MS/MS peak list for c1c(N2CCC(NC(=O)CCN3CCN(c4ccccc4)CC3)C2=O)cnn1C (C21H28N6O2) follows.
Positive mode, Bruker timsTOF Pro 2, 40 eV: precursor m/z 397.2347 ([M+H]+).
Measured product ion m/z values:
large, above 30% of base peak: 132.082 175.124
medium, 5-30%: 160.100
small, below 5%: 70.066 104.050
CCS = 193.2
